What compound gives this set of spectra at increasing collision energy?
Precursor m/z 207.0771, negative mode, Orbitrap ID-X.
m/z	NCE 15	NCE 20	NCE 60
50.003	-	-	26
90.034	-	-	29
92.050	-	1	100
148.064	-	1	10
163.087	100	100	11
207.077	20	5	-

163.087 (C9H11N2O-) dominates at low energy and 92.050 (C6H6N-) at high energy.
Question: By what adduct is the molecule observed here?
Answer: [M-H]-
Question: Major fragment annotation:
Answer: 163.087 C9H11N2O-, 92.050 C6H6N-, 90.034 C6H4N-
Question: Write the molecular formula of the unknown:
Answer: C10H12N2O3
Question: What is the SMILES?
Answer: Cc1nc(C(=O)N(C)C)ccc1C(=O)O
